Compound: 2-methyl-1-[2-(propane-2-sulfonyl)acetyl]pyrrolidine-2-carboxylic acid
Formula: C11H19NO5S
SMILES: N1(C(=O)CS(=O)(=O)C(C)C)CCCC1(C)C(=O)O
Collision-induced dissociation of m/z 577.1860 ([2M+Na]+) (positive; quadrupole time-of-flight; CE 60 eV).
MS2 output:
> 30 %	300.089 [C11H19NNaO5S+]
5–30 %	194.081, 272.093 [C10H19NNaO4S+]
≤ 5 %	189.021, 193.069
